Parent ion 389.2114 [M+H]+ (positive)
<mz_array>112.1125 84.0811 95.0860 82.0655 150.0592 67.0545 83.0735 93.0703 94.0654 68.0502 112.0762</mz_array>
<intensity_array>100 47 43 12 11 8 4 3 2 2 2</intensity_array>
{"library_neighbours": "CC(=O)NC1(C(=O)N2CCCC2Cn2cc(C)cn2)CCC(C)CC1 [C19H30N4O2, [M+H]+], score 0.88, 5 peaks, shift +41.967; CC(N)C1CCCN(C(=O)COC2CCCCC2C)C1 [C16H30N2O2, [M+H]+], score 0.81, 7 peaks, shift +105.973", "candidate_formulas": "C26H28O3 (+0.7 ppm), C18H32N2O5S (+2.4 ppm), C16H34FO7P (+3.9 ppm), C18H32F4O2S (-4.6 ppm), C23H32O3S (-8.0 ppm); 76 CHNOPSFCl formulas within 10 ppm", "formula": "C18H32N2O5S", "fragments": "150.0592 C5H12NO2S+, 112.1125 C7H14N+, 95.0860 C7H11+, 84.0811 C5H10N+, 82.0655 C5H8N+", "diagnostic_ions": "84.0811 = tetrahydropyridinium (piperidine type)", "name": "1-[1-(butane-1-sulfonyl)piperidine-4-amido]-4-methylcyclohexane-1-carboxylic acid", "smiles": "CCCCS(=O)(=O)N1CCC(C(=O)NC2(C(=O)O)CCC(C)CC2)CC1", "instrument": "Bruker timsTOF Pro 2", "collision_energy": "60 eV", "ccs": "189.4"}
